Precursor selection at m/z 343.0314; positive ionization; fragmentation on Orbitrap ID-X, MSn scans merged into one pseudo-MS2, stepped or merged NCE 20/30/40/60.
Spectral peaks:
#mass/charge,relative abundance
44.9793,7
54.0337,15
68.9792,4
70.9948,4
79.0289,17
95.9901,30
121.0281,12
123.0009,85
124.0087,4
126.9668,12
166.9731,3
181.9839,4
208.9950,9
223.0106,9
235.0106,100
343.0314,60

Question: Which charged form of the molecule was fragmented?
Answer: [M+H]+
Question: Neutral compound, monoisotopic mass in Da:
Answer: 342.0245
Question: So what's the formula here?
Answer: C15H10N4O2S2
Question: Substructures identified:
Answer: benzene ring, thiophene
Question: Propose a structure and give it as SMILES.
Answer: c1csc(-c2nn3c(C4COc5ccccc5O4)nnc3s2)c1
